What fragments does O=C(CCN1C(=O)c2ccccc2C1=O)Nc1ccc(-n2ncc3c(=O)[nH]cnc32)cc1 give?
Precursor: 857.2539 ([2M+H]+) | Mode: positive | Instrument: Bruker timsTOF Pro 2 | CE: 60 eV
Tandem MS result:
Ion m/z,rel_int
160.0399,999
161.0364,30
162.0414,37
202.0514,621
202.0608,122
203.0600,30
228.0892,59
228.1006,36
CCS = 285.5
